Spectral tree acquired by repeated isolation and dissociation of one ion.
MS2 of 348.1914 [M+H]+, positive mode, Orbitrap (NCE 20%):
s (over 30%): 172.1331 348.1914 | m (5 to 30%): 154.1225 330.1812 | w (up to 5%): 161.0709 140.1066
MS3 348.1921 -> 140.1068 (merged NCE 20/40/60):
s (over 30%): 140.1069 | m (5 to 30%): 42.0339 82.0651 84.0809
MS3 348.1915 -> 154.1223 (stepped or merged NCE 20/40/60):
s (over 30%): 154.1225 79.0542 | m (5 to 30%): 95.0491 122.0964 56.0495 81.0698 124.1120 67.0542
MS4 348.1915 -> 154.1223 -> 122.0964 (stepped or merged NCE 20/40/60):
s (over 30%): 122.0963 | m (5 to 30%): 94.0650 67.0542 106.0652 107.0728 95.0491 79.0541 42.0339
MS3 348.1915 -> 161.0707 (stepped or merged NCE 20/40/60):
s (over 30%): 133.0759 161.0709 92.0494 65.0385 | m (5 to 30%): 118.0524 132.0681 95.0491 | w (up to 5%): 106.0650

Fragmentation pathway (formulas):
C18H26N3O4+ -(C10H12N2O3)-> C8H14NO+
C18H26N3O4+ -(C9H10N2O3)-> C9H16NO+ -(CH4O)-> C8H12N+
C18H26N3O4+ -(C9H17NO3)-> C9H9N2O+
Q: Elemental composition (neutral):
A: C18H25N3O4
Q: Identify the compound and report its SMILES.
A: COCC1(O)CCN(C(C)C(=O)N2CC(=O)Nc3ccccc32)CC1
